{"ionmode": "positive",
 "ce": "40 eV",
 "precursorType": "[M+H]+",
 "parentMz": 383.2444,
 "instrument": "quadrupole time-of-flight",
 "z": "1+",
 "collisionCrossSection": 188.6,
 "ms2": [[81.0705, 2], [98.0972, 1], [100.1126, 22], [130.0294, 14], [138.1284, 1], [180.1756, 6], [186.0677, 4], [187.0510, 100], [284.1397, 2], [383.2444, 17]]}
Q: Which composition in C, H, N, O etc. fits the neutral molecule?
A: C22H30N4O2
Q: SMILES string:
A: Cc1noc(-c2ccccc2C(=O)NC2CCC(N3CCC(C)CC3)CC2)n1
